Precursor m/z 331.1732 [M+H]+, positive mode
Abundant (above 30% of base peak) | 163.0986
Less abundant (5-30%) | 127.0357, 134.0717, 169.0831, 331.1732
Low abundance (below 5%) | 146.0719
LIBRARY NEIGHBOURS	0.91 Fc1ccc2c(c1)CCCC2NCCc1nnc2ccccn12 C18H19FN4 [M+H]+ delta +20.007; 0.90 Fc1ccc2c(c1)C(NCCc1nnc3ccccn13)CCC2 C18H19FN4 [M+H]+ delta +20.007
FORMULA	C18H20F2N4
FRAGMENTS	169.0831 C10H11F2+; 163.0986 C8H11N4+; 146.0719 C8H8N3+; 134.0717 C7H8N3+; 127.0357 C7H5F2+
SMILES	CC(C)C(NCCc1nnc2ccccn12)c1ccc(F)c(F)c1
NAME	[1-(3,4-difluorophenyl)-2-methylpropyl](2-{[1,2,4]triazolo[4,3-a]pyridin-3-yl}ethyl)amine
INSTRUMENT	Bruker timsTOF Pro 2
COLLISION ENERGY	20 eV
CCS	178.3
